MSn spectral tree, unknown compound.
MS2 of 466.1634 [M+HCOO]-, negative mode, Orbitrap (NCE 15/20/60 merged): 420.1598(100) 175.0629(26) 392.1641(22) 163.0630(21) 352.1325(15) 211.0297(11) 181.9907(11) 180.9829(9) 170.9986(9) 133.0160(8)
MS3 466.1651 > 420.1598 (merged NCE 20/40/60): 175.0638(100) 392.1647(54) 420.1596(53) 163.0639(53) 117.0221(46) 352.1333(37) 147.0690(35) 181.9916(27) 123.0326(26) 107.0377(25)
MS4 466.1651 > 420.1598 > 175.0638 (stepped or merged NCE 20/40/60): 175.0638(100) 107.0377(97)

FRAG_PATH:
C21H28N3O7S- -(CH2O2)-> C20H26N3O5S- -(C10H17N2O3S)-> C10H9NO2-
- Deduce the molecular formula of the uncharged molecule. C20H27N3O5S
- Structure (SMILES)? CCC1Oc2ccc(S(=O)(=O)N3CCC(C(=O)N4CCCC4)CC3)cc2NC1=O
- Name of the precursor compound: 2-ETHYL-6-{[4-(PYRROLIDINE-1-CARBONYL)PIPERIDIN-1-YL]SULFONYL}-3,4-DIHYDRO-2H-1,4-BENZOXAZIN-3-ONE
